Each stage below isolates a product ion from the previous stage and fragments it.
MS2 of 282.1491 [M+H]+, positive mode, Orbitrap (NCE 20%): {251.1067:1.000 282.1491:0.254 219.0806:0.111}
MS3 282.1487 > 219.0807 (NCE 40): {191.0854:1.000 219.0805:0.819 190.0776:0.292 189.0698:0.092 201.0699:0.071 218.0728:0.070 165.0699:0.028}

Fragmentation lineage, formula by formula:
C18H20NO2+ -(C2H9NO)-> C16H11O+
Formula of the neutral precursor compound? C18H19NO2
Enter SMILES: COc1cc2c3c(c1O)-c1ccccc1CC3N(C)CC2
Best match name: (-)-Lirinidine
